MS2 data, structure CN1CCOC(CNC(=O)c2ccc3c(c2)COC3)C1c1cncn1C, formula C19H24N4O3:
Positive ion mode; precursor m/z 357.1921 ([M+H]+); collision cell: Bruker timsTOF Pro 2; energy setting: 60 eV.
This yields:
strong (>30%): 112.0761 119.0497 125.0715
medium (5-30%): 83.0606 91.0545 96.0685 109.0765 147.0446
Ion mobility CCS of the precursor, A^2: 189.0
